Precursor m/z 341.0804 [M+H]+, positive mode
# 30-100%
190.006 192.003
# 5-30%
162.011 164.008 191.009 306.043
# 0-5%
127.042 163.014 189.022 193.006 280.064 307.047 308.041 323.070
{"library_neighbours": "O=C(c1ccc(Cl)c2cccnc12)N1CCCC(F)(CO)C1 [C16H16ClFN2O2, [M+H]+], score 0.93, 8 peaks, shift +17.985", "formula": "C17H13ClN4O2", "fragments": "306.043 C17H9ClN3O+, 190.006 C10H5ClNO+, 162.011 C9H5ClN+", "rdbe": "13", "name": "N-[3-(carbamoylamino)phenyl]-6-chloroquinoline-8-carboxamide", "smiles": "NC(=O)Nc1cccc(NC(=O)c2cc(Cl)cc3cccnc23)c1", "instrument": "Bruker timsTOF Pro 2", "collision_energy": "40 eV", "ccs": "175.8"}
